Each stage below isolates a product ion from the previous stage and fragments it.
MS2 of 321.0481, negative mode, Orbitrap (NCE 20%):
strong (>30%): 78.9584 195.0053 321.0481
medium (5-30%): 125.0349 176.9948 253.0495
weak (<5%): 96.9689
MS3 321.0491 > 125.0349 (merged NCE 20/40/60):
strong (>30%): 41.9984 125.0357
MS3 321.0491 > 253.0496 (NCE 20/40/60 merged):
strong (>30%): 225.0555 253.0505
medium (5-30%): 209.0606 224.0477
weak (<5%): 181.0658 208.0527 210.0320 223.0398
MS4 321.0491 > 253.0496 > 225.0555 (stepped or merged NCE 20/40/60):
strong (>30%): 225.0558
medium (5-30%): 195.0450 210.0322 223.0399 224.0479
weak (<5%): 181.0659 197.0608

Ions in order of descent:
C10H14N2O8P- -(C5H9O6P)-> C5H5N2O2-
ADDUCT	[M-H]-
FORMULA	C10H15N2O8P
CLASS	Pyrimidine nucleotides
NP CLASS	Carbohydrates > Nucleosides > Pyrimidine nucleos(t)ides
NAME	5'-Thymidylic acid
SMILES	Cc1cn(C2CC(O)C(COP(=O)(O)O)O2)c(=O)[nH]c1=O
